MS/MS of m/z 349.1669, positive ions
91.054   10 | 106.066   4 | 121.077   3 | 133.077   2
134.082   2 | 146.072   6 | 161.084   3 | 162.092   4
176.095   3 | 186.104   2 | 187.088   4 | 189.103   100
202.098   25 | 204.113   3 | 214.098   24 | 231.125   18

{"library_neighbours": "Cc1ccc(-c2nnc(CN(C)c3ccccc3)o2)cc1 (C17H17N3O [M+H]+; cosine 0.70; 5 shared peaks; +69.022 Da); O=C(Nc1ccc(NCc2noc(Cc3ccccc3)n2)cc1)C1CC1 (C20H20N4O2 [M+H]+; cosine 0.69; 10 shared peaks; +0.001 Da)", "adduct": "[M+H]+", "formula": "C20H20N4O2", "smiles": "O=C1CCCN1c1ccc(NCc2noc(Cc3ccccc3)n2)cc1", "name": "1-(4-{[(5-benzyl-1,2,4-oxadiazol-3-yl)methyl]amino}phenyl)pyrrolidin-2-one", "instrument": "Bruker timsTOF Pro 2", "collision_energy": "40 eV", "ccs": "190.5"}
